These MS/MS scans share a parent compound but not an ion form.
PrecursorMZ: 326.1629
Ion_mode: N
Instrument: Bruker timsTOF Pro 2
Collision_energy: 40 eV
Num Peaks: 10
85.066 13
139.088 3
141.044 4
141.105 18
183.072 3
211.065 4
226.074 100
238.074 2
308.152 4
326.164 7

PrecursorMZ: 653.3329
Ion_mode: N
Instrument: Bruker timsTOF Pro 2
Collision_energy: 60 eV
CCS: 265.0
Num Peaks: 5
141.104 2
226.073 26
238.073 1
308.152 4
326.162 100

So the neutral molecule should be 327.1702 from 326.1629 as [M-H]-; 327.1701 from 653.3329 as [2M-H]-.
Neutral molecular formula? C17H21N5O2. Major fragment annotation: from the [M-H]- precursor, 211.065 C11H7N4O-; 85.066 C5H9O-. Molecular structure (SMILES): C(CO)(CNc1nc2c(cnn2-c2ccccc2)c(=O)[nH]1)C(C)C. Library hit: 6-{[3-hydroxy-2-(propan-2-yl)propyl]amino}-1-phenyl-1H,4H,5H-pyrazolo[3,4-d]pyrimidin-4-one.
